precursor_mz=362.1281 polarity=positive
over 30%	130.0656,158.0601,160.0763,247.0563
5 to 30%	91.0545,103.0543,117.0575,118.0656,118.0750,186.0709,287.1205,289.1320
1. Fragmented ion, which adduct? [M+Na]+
2. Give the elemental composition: C19H18FN3O2
3. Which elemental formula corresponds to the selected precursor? C19H18FN3NaO2+
4. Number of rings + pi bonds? 12
5. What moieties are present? amide; nitrile; benzene ring; aryl fluoride
6. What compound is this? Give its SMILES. c1cc(C(=O)NCC(=O)NC(C)(C)c2ccc(F)cc2)ccc1C#N
7. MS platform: Bruker timsTOF Pro 2
8. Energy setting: 40 eV
9. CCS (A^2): 189.1
